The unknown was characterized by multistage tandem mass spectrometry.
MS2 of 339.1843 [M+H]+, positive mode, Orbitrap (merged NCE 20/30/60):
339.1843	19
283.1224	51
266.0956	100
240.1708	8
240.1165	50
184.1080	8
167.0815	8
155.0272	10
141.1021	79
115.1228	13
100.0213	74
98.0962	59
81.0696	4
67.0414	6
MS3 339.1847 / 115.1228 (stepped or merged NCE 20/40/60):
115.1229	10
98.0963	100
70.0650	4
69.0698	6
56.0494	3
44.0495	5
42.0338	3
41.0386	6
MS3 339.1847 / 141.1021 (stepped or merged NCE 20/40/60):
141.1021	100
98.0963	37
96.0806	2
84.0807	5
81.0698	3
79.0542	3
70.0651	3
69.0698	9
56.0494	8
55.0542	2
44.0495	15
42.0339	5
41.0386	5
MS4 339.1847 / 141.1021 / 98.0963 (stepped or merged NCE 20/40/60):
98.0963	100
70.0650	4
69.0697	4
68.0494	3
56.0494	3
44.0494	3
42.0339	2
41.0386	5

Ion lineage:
C16H27N4O2S+, minus C10H12N2O2S gives C6H15N2+
C16H27N4O2S+, minus C9H14N2OS gives C7H13N2O+, minus CHNO gives C6H12N+
{"formula": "C16H26N4O2S", "smiles": "CC(C)(C)NC(=O)N1CCC(CNC(=O)Nc2cccs2)CC1"}
